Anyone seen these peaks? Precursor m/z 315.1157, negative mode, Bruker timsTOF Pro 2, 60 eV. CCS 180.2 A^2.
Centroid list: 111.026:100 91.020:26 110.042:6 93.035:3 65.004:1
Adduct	[M-H]-
Neutral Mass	316.1223
Candidate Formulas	C17H17FN2O3 (+2.1 ppm), C12H21ClN6S (-2.3 ppm), C12H26ClFN2S2 (+6.3 ppm), C17H17F5 (-6.5 ppm); 52 CHNOPSFCl formulas within 10 ppm
Formula	C17H17FN2O3
Fragments	111.026 C6H4FO-
Groups	amide; benzene ring; aryl fluoride
Smiles	N(C(=O)COc1cccc(F)c1)c1cccc(C(=O)NCC)c1
